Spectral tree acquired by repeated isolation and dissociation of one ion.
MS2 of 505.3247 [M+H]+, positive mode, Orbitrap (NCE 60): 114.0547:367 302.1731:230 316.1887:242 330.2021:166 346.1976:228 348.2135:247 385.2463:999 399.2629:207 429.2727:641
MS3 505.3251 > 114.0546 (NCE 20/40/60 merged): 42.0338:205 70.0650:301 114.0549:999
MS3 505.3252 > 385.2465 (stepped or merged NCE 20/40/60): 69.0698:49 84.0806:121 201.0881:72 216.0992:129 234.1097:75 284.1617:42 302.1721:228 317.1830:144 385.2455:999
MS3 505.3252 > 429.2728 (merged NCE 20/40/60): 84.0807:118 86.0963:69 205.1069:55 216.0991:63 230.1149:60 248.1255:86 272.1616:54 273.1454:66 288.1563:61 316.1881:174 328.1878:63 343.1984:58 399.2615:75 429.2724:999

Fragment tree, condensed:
C24H41N8O4+ -(C5H12O3)-> C19H29N8O+
C24H41N8O4+ -(C3H8O2)-> C21H33N8O2+
Formula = C24H40N8O4
Name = dipyridamole
Smiles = OCCN(CCO)c1nc(N2CCCCC2)c2nc(N(CCO)CCO)nc(N3CCCCC3)c2n1
